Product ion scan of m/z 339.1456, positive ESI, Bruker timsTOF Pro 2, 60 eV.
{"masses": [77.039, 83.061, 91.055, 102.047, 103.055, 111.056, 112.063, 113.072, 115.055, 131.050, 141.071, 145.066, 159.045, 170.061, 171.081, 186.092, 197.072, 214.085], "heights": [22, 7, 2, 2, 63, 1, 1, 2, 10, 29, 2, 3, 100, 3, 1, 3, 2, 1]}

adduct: [M+H]+
neutral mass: 338.1379
precursor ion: C18H19N4O3+
fragments: 159.045 C10H7O2+; 131.050 C9H7O+; 115.055 C9H7+; 103.055 C8H7+; 77.039 C6H5+
diagnostic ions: 77.039 = phenyl
formula: C18H18N4O3
rdbe: 12
groups: amide; lactam; benzene ring; piperazine; furan; pyrazole
smiles: CC1CN(C(=O)c2oc3ccccc3c2Cn2cccn2)CC(=O)N1
